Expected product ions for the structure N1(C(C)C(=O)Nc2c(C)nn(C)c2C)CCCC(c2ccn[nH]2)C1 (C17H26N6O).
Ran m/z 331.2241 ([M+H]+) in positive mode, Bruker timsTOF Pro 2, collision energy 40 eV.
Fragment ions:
178.1344:100[C10H16N3+] 135.0924:10[C8H11N2+] 96.0812:5[C6H10N+] 121.0764:3[C7H9N2+]
CCS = 182.8
